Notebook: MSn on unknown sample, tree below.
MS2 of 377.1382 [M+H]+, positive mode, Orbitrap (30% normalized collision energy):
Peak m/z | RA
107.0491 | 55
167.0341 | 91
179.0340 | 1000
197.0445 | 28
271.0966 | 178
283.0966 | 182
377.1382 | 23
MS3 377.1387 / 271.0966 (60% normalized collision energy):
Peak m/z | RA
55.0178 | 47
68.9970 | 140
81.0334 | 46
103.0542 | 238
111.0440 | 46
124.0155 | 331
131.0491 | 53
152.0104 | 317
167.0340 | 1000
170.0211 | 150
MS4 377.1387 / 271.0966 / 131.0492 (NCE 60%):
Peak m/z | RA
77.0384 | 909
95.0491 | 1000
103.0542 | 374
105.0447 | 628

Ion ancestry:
C23H21O5+, minus C7H6O gives C16H15O4+, minus C7H8O3 gives C9H7O+
Q: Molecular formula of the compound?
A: C23H20O5
Q: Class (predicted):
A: Linear diarylheptanoids
Q: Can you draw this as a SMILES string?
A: COc1cc(O)c(Cc2ccccc2O)c(O)c1C(=O)C=Cc1ccccc1
Q: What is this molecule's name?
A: 2',4'-dihydroxy-3'-(2-hydroxy benzyl)-6'-methoxy chalcone
